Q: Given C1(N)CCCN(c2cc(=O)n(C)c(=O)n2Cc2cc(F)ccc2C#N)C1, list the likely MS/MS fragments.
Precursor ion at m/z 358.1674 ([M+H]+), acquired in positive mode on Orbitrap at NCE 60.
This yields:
55.0542; 4 / 56.0495; 10 / 67.0541; 9 / 69.0572; 5 / 70.0650; 10 / 82.0286; 5 / 82.0650; 16 / 83.0729; 7 / 84.0807; 38 / 107.0291; 14 / 126.0423; 7 / 134.0400; 100 / 140.0579; 5 / 151.0865; 8 / 152.0505; 85 / 163.0665; 8 / 192.0766; 8 / 194.0923; 12 / 206.0922; 14 / 207.1001; 5
